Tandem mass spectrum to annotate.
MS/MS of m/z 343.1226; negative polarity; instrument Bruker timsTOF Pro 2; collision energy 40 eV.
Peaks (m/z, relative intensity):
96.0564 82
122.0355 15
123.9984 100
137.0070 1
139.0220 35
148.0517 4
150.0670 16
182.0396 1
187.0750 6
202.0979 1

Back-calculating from [M-H]-, 343.1226 + 1.0073 yields a neutral mass of 344.1299 Da.
Formula: C17H20N4O2S, -2.4 ppm, RDBE 10 (one of 74 candidates at 10 ppm).
Fragment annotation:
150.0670 C7H8N3O-, loss of C10H11NOS
148.0517 C7H6N3O-, loss of C10H13NOS
139.0220 C7H7OS-, loss of C10H12N4O
122.0355 C5H4N3O-, loss of C12H15NOS
96.0564 C4H6N3-, loss of C13H13NO2S
Cleavage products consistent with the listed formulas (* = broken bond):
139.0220 *Sc1ccc(OC)cc1
122.0355 *C(=O)Nc1cc(C)nn1*
96.0564 *Nc1cc(C)nn1*
Top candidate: N-[1-(2-cyanoethyl)-3-methyl-1H-pyrazol-5-yl]-2-[(4-methoxyphenyl)sulfanyl]propanamide, C17H20N4O2S, SMILES COc1ccc(SC(C)C(=O)Nc2cc(C)nn2CCC#N)cc1
